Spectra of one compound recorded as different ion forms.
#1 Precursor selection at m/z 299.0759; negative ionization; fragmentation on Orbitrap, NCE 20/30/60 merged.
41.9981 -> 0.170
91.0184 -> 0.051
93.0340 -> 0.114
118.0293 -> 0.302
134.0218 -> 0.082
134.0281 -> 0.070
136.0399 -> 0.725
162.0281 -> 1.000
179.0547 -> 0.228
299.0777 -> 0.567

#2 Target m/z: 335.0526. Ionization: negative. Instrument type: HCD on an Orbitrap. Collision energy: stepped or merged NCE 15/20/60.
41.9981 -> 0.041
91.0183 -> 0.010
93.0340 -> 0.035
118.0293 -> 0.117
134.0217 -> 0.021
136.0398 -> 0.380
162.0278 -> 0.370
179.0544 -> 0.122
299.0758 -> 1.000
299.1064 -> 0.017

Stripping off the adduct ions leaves 300.0832 from 299.0759 as [M-H]-, 300.0832 from 335.0526 as [M+Cl]-.
Elemental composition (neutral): C12H11F3N4O2
Major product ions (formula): from the [M-H]- precursor, 179.0547 C5H6F3N4-, 162.0281 C5H3F3N3-, 136.0399 C7H6NO2-, 118.0293 C7H4NO-, 41.9981 CNO-
Translate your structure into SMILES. CC(NC(=O)c1ccccc1O)c1nc(C(F)(F)F)n[nH]1
